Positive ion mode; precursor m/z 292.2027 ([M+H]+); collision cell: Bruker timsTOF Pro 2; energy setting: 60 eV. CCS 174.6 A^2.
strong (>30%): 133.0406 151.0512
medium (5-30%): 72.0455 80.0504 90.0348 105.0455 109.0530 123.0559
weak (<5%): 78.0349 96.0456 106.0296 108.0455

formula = C16H25N3O2
smiles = CC1CCC(Oc2cc(CNC(=O)N(C)C)ccn2)CC1
name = 3,3-dimethyl-1-({2-[(4-methylcyclohexyl)oxy]pyridin-4-yl}methyl)urea
